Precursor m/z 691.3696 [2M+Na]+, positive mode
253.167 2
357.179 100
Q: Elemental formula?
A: C18H26N2O4
Q: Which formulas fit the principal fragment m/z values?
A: 357.179 C18H26N2NaO4+
Q: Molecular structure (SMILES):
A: CCOc1ccccc1CCC(=O)NCC1(C(N)=O)CCOCC1
Q: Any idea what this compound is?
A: 4-{[3-(2-ethoxyphenyl)propanamido]methyl}oxane-4-carboxamide
Q: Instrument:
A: Bruker timsTOF Pro 2
Q: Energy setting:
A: 60 eV
Q: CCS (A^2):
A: 258.0
